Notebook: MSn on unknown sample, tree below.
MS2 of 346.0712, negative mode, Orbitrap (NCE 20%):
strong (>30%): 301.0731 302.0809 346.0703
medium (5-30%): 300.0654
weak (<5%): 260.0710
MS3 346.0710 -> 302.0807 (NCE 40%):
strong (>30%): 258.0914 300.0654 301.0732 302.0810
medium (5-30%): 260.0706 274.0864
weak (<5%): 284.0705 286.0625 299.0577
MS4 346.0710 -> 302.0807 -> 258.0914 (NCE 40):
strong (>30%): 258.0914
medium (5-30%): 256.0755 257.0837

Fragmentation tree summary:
C20H12NO5- -(CO2)-> C19H12NO3- -(CO2)-> C18H12NO-
Ion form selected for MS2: [M-H]-. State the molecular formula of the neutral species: C20H13NO5. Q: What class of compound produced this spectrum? Organoheterocyclic compounds > Benzopyrans > 1-benzopyrans. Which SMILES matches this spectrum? Nc1ccc2c(c1)C(=O)OC21c2ccc(O)cc2Oc2cc(O)ccc21. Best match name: 5-Aminofluorescein.
